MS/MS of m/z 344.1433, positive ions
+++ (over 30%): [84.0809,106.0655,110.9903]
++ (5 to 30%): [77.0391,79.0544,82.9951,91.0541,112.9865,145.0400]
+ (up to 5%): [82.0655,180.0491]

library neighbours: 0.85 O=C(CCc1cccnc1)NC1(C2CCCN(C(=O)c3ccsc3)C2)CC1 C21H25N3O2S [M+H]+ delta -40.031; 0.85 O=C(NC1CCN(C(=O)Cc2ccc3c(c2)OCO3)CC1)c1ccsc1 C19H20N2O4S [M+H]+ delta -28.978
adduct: [M+H]+
formula: C18H21N3O2S
diagnostic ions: 91.0541 = benzyl/tropylium, 77.0391 = phenyl
smiles: NC(=O)C(c1ccccc1)N1CCCN(C(=O)c2ccsc2)CC1
name: 2-phenyl-2-[4-(thiophene-3-carbonyl)-1,4-diazepan-1-yl]acetamide
instrument: Bruker timsTOF Pro 2
collision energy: 60 eV
ccs: 178.4
